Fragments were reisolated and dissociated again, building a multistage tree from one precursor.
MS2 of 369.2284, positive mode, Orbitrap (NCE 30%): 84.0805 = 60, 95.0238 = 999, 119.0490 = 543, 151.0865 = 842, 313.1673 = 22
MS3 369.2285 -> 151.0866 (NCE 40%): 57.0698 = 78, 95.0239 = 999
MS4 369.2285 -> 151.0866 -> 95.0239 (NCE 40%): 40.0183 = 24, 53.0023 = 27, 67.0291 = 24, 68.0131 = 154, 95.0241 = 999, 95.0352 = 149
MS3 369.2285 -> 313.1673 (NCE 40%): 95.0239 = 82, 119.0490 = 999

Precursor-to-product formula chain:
C21H29N4O2+ -(C13H18N2O)-> C8H11N2O+ -(C4H8)-> C4H3N2O+
C21H29N4O2+ -(C4H8)-> C17H21N4O2+
How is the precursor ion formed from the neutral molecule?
[M+H]+
Elemental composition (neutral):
C21H28N4O2
What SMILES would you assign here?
Cc1ccccc1C(=O)NC1CCN(C(=O)c2cnn(C(C)(C)C)c2)CC1
